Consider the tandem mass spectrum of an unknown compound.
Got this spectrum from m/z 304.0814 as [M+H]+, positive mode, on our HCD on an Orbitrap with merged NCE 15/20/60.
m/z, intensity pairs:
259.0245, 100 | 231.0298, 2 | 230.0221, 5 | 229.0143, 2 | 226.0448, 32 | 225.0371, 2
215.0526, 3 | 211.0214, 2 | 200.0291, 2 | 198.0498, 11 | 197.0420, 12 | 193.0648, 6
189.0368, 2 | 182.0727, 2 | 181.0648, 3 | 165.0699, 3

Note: [M+H]+ assumed; M = 304.0814 - 1.0073 = 303.0741 Da.
Tolerance 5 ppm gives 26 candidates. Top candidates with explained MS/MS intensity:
C16H17NOS2 -3.4 ppm, 100%
C10H16F3NO4S -3.6 ppm, 93%
C8H19ClFN5S2 -4.4 ppm, 81%
C16H17NOS2 (-3.4 ppm, RDBE 9) gives the best fit to the product ions.
Interpretation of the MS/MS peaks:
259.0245 C14H11OS2+, loss of dimethylamine or ethylamine (C2H7N)
230.0221 C13H10S2+, loss of C3H8NO
226.0448 C14H10OS+, loss of C2H8NS
215.0526 C13H11OS+, loss of C3H7NS
198.0498 C13H10S+, loss of C3H8NOS
197.0420 C13H9S+, loss of C3H9NOS
The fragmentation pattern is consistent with Cc1sc(CN(C)C)c2c1C(=O)c1ccccc1CS2, formula C16H17NOS2.
